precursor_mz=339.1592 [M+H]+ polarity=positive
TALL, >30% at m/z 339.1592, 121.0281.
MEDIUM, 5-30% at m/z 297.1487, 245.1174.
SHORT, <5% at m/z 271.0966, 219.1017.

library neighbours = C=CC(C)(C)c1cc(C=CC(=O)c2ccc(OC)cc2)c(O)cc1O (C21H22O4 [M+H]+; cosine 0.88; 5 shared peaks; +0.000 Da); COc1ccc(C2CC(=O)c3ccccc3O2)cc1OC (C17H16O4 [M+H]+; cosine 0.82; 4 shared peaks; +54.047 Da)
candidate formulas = C21H22O4 (+0.3 ppm), C19H24F2OS (+1.0 ppm), C8H21F3N6O5 (-1.9 ppm), C9H22F4N6OS (+2.2 ppm), C22H18N4 (-3.6 ppm); 26 CHNOPSFCl formulas within 5 ppm
formula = C21H22O4
class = Phenylpropanoids and polyketides > Linear 1,3-diarylpropanoids
groups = ketone, phenol, methoxy, benzene ring
name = Licochalcone E
smiles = C=C(C)C(C)c1cc(C=CC(=O)c2ccc(O)cc2)c(OC)cc1O
main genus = Glycyrrhiza
instrument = Orbitrap ID-X
collision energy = 20% (normalized)
